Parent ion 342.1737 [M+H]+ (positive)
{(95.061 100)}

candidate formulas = C18H20FN5O (+3.6 ppm), C13H26F2N3O3P (-4.6 ppm), C10H24FN7O3S (+5.5 ppm), C9H24ClN9O3 (-7.7 ppm), C14H31NO4S2 (-8.9 ppm); 36 CHNOPSFCl formulas within 10 ppm
formula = C18H20FN5O
smiles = Cn1cc(CN2CC(F)CC2CNC(=O)c2ccc(C#N)cc2)cn1
name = 4-cyano-N-{[(2S,4S)-4-fluoro-1-[(1-methyl-1H-pyrazol-4-yl)methyl]pyrrolidin-2-yl]methyl}benzamide
instrument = Bruker timsTOF Pro 2
collision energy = 60 eV
ccs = 185.5
